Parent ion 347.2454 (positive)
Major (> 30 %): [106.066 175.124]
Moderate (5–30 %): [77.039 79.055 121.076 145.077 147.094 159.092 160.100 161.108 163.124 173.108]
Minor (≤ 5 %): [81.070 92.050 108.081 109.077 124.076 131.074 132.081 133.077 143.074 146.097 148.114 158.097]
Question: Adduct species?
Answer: [M+H]+
Question: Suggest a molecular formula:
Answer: C19H30N4O2
Question: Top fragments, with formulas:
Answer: 175.124 C11H15N2+, 161.108 C10H13N2+, 106.066 C7H8N+
Question: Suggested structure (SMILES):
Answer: COCC1(CNC(=O)NCc2ccc(C)nc2N2CCCC2)CCC1
Question: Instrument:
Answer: Bruker timsTOF Pro 2
Question: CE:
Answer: 60 eV
